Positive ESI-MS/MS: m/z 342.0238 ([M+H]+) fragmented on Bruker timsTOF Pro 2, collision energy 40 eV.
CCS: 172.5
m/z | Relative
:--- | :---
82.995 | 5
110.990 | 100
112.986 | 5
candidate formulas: C9H16Cl2F2NO4P (+0.9 ppm), C14H13Cl2N3OS (+2.6 ppm), C15H14Cl2NO2P (+7.6 ppm), C15H8ClN5OS (+8.0 ppm), C12H12ClF3NO3P (-8.9 ppm); 110 CHNOPSFCl formulas within 10 ppm
formula: C14H13Cl2N3OS
smiles: O=C(c1ccsc1)N1CCN(c2ncc(Cl)cc2Cl)CC1
